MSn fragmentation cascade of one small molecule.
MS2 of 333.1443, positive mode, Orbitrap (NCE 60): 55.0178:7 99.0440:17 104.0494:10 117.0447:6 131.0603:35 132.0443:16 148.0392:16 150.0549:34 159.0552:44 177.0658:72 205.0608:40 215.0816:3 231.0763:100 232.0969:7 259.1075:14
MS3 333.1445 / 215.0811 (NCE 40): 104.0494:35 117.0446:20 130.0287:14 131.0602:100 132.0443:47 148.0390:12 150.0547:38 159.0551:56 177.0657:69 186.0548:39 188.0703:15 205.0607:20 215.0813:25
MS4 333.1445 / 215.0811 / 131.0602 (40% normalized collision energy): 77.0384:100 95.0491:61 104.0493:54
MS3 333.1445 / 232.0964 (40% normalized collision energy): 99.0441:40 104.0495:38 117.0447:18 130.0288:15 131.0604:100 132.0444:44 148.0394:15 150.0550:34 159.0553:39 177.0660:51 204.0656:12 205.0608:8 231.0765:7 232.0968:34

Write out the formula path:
C17H21N2O5+, minus C5H10O3 gives C12H11N2O2+, minus C4H4O2 gives C8H7N2+
C17H21N2O5+, minus C4H7NO2 gives C13H14NO3+
Adduct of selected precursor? [M+H]+
Identify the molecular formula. C17H20N2O5
Putative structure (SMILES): C(=O)(OCC)C(CC)c1cc2n(c(=O)c1C#N)CCC21OCCO1
